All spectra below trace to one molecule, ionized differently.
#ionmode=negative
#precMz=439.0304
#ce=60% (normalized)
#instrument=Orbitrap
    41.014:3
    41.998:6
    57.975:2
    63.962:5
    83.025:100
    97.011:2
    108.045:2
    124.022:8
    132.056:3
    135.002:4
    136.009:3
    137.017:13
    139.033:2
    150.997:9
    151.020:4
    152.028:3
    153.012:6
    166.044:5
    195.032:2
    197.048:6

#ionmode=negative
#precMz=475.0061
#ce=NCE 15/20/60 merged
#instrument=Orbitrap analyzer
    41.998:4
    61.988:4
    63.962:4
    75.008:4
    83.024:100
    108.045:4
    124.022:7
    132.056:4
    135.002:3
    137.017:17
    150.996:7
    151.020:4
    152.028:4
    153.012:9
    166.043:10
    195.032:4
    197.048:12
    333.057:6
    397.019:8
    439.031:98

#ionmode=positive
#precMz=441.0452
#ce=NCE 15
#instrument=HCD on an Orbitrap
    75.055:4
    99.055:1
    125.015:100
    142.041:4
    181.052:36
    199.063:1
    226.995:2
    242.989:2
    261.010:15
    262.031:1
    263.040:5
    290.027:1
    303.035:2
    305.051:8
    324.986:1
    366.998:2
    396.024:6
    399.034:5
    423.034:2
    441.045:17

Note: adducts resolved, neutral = 440.0377 from 439.0304 as [M-H]-; 440.0367 from 475.0061 as [M+Cl]-; 440.0379 from 441.0452 as [M+H]+.
formula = C17H17ClN4O4S2
fragments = from the [M+H]+ precursor, 399.034 C15H16ClN4O3S2+; 261.010 C9H10ClN2O3S+; 181.052 C9H10ClN2+; 142.041 C7H9ClN+; 125.015 C7H6Cl+
smiles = Cc1nc(-c2cc(S(=O)(=O)NCC(=O)NCc3ccccc3Cl)c(C)s2)no1
name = N-[(2-CHLOROPHENYL)METHYL]-2-[2-METHYL-5-(5-METHYL-1,2,4-OXADIAZOL-3-YL)THIOPHENE-3-SULFONAMIDO]ACETAMIDE
